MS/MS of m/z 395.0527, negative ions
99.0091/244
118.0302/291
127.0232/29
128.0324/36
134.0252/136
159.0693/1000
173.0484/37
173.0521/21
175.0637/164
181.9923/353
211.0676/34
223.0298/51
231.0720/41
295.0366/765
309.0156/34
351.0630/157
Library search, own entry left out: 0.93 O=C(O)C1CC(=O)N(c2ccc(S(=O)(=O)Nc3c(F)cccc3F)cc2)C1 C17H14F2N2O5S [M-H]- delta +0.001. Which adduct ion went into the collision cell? [M-H]-. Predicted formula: C17H14F2N2O5S. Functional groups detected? carboxylic acid, lactam, aniline nitrogen, sulfonamide, benzene ring, aryl fluoride. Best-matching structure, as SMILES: O=C(O)C1CC(=O)N(c2ccc(S(=O)(=O)Nc3ccc(F)cc3F)cc2)C1. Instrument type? Bruker timsTOF Pro 2. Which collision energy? 40 eV. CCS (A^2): 189.1.
